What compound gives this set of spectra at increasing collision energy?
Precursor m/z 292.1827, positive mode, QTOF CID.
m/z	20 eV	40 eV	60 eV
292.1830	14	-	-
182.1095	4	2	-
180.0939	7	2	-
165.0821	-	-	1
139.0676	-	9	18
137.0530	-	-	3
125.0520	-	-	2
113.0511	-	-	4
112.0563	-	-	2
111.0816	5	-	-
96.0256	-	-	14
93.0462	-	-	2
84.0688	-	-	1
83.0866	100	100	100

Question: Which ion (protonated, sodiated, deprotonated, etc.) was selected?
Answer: [M+H]+
Question: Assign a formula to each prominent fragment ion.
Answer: 139.0676 C7H8FN2+, 96.0256 C5H3FN+, 83.0866 C6H11+
Question: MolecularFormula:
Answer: C16H22FN3O
Question: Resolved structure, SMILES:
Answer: CC1(C(=O)N2CCN(c3cccc(F)n3)CC2)CCCC1
